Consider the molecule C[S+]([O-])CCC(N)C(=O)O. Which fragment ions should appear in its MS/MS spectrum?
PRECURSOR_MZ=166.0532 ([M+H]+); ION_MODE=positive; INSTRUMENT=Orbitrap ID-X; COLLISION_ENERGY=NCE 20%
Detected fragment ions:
m/e: 56.0494; 74.0234; 74.0598; 75.0261; 78.0132; 79.0211; 102.0548; 149.0269; 166.0536
RelativeIntensity: 29; 100; 3; 21; 2; 2; 17; 14; 8
